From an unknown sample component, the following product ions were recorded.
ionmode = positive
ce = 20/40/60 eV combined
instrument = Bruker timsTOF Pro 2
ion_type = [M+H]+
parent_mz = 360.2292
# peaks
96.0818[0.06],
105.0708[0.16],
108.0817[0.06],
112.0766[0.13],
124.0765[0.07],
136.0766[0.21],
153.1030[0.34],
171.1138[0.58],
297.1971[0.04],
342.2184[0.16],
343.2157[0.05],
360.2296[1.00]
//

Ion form [M+H]+; neutral M computed as 360.2292 - 1.0073 = 359.2219.
Formula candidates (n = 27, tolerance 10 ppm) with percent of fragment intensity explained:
C17H30FN3O4 -0.3 ppm, 97%
C20H29N3O3 +2.9 ppm, 97%
C14H30N7O2P +5.7 ppm, 97%
Result: C20H29N3O3 (+2.9 ppm, RDBE 8). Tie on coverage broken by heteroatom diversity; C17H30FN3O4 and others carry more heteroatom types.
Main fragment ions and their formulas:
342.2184 C20H28N3O2+, loss of water (H2O)
171.1138 C8H15N2O2+, loss of C12H15NO
153.1030 C8H13N2O+, loss of C12H17NO2
136.0766 C8H10NO+, loss of C12H20N2O2
124.0765 C7H10NO+, loss of C13H20N2O2
112.0766 C6H10NO+, loss of C14H20N2O2
105.0708 C8H9+, loss of C12H21N3O3
Substructure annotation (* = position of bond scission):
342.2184 *C1(CC(N)=O)CCCN(CC(=O)N(Cc2ccc(C)cc2)C2CC2)C1
171.1138 *CN1CCCC(O)(CC(N)=O)C1
153.1030 *CN1CCCC(*)(CC(N)=O)C1
124.0765 *CN1CCCC(O)(C*)C1
Matched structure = 2-[3-(carbamoylmethyl)-3-hydroxypiperidin-1-yl]-N-cyclopropyl-N-[(4-methylphenyl)methyl]acetamide, C20H29N3O3, O=C(N)CC1(O)CCCN(CC(=O)N(Cc2ccc(C)cc2)C2CC2)C1
